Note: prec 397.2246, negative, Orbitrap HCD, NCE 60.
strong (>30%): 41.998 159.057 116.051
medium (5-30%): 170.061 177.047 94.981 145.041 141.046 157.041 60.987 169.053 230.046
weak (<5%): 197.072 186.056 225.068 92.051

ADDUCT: [M-H]-
NEUTRAL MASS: 398.2318
PRECURSOR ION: C22H29N4O3-
FRAGMENTS: 197.072 C12H9N2O-, 170.061 C11H8NO-, 169.053 C11H7NO-, 159.057 C9H7N2O-, 157.041 C9H5N2O-, 141.046 C9H5N2-, 116.051 C8H6N-, 41.998 CNO-
DIAGNOSTIC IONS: 41.998 = cyanate
FORMULA: C22H30N4O3
RDBE: 10
GROUPS: amide, alcohol, tertiary amine, benzene ring, indole, piperidine, pyrrolidine
SMILES: CC1(O)CCN(C2CCN(C(=O)CCNC(=O)c3cc4ccccc4[nH]3)CC2)C1
